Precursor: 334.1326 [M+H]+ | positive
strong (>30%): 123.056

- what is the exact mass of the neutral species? 333.1244
- What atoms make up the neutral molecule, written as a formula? C17H20ClN3O2
- Annotated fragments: 123.056 C6H7N2O+
- State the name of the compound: 4-(2-chlorophenoxy)-1-(1,5-dimethyl-1H-pyrazole-4-carbonyl)piperidine
- Annotated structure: Cc1c(C(=O)N2CCC(Oc3ccccc3Cl)CC2)cnn1C
- Instrument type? Bruker timsTOF Pro 2
- CE: 40 eV
- CCS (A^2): 179.6
